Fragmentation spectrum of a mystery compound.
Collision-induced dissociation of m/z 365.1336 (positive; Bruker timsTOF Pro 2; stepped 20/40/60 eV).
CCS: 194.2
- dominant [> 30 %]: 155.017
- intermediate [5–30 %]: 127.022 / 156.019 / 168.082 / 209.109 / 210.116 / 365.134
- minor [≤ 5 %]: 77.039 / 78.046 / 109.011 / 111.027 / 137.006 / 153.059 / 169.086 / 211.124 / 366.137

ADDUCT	[M+H]+
FORMULA	C18H21FN2O3S
SMILES	COc1cc(N2CCN(Cc3cc(C(=O)O)sc3C)CC2)ccc1F
